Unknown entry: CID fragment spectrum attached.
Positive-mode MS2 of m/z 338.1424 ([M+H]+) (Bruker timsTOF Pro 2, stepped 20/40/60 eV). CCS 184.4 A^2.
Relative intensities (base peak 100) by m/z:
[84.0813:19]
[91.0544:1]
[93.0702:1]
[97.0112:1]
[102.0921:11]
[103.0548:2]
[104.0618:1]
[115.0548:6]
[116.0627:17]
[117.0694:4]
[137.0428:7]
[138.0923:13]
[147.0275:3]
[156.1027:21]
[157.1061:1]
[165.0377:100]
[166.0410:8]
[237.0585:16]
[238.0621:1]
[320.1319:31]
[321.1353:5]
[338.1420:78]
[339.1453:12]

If [M+H]+ is correct, the neutral compound is 338.1424 - 1.0073 = 337.1351 Da.
49 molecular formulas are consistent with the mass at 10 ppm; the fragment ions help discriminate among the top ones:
C17H23NO4S +1.0 ppm, 89%
C12H18F3N5O3 -3.1 ppm, 68%
C11H24N5O3PS +4.1 ppm, 85%
C14H21F2NO6 +4.2 ppm, 76%
C10H20FN7O3S +5.6 ppm, 87%
On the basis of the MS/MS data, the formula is C17H23NO4S (+1.0 ppm; 7 rings and double bonds).
Explaining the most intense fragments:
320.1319 C17H22NO3S+, loss of water (H2O)
237.0585 C12H13O3S+, loss of C5H11NO
165.0377 C9H9OS+, loss of C8H15NO3
156.1027 C8H14NO2+, loss of C9H10O2S
138.0923 C8H12NO+, loss of C9H12O3S
116.0627 C9H8+, loss of C8H16NO4S
84.0813 C5H10N+, loss of C12H14O4S; tetrahydropyridinium (piperidine type)
Bond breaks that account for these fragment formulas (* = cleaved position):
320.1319 *C1CCN(C(=O)CCS(=O)(=O)c2ccc3c(c2)CCC3)CC1
237.0585 *C(=O)CCS(=O)(=O)c1ccc2c(c1)CCC2
156.1027 *CCC(=O)N1CCC(O)CC1
138.0923 *CCC(=O)N1CCC(*)CC1
Record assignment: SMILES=S(=O)(=O)(CCC(=O)N1CCC(O)CC1)c1ccc2c(c1)CCC2; formula=C17H23NO4S
